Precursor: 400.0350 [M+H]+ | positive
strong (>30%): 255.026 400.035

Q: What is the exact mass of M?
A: 399.0278
Q: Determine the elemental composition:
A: C16H15ClFN3O2S2
Q: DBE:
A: 10
Q: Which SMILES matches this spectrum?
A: Cc1cc(-c2c(C)sc(C)c2S(=O)(=O)Nc2ccc(F)c(Cl)c2)n[nH]1
Q: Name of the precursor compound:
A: N-(3-chloro-4-fluorophenyl)-2,5-dimethyl-4-(3-methyl-1H-pyrazol-5-yl)thiophene-3-sulfonamide
Q: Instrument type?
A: Orbitrap ID-X
Q: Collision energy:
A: 15% (normalized)
